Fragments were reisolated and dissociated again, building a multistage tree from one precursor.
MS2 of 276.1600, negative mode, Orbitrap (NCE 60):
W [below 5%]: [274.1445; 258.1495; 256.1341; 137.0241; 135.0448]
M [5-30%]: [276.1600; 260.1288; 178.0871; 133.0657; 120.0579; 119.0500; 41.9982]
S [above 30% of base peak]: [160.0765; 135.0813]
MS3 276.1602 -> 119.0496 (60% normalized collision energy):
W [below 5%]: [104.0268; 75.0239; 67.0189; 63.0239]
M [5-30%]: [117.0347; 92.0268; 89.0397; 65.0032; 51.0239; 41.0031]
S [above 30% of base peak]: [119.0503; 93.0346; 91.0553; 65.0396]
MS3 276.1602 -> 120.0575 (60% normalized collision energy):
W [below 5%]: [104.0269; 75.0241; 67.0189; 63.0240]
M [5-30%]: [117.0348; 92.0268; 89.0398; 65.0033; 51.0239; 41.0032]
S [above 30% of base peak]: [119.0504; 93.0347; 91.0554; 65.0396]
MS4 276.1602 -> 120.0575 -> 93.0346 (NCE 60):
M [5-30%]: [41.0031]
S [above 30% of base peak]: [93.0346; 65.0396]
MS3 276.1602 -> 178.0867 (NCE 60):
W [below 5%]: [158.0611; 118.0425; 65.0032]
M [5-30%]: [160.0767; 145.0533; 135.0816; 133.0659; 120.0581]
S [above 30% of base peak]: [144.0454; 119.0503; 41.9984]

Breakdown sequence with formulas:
C16H22NO3- -(C8H15NO2)-> C8H7O-
C16H22NO3- -(C8H14NO2)-> C8H8O- -(C2H3)-> C6H5O-
C16H22NO3- -(C6H10O)-> C10H12NO2-
Question: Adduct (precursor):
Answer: [M-H]-
Question: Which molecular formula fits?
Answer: C16H23NO3
Question: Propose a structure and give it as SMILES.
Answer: CC(C)c1ccc(C(=O)NC2CCCCC2O)c(O)c1
